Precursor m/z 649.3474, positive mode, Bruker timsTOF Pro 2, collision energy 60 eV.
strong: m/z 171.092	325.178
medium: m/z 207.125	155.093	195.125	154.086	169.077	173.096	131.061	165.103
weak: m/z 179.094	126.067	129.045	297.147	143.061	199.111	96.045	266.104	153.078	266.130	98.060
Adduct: [2M+H]+
Neutral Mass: 324.1699
Formula: C17H20N6O
Fragments: 325.178 C17H21N6O+, 207.125 C10H15N4O+, 195.125 C9H15N4O+, 179.094 C8H11N4O+, 171.092 C11H11N2+, 169.077 C11H9N2+, 155.093 C6H11N4O+, 131.061 C8H7N2+
Smiles: CN(Cc1cc(=O)[nH]c(N)n1)C1CCN(c2ccc(C#N)cc2)C1
